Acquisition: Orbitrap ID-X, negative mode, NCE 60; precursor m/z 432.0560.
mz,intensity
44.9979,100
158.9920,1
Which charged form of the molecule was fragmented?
[M+HCOO]-
Give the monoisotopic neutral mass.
387.0577
Predicted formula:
C19H14FNO5S
SMILES:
c1(=O)cc(C(=O)N2CC(S(=O)(=O)c3ccc(F)cc3)C2)oc2ccccc12
